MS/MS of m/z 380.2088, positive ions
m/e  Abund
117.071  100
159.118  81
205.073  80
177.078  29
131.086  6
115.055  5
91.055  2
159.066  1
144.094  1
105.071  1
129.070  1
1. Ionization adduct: [M+H]+
2. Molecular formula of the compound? C21H25N5O2
3. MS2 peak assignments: 205.073 C9H9N4O2+, 159.118 C12H15+, 117.071 C9H9+
4. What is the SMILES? Cn1ncc2c(=O)[nH]c(CCC(=O)NC3CCC(C)(C)c4ccccc43)nc21
5. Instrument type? Bruker timsTOF Pro 2
6. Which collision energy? 40 eV
7. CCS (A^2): 200.6
